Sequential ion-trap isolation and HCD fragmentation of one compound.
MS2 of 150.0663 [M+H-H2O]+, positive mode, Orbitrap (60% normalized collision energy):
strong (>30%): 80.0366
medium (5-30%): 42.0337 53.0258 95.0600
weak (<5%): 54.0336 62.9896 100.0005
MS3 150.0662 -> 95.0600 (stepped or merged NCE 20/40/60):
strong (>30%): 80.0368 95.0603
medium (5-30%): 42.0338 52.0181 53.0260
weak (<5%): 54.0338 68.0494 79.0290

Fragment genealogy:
C7H8N3O+ -(C2HNO)-> C5H7N2+
formula: C7H9N3O2
smiles: CN(C)c1cnc(C(=O)O)cn1
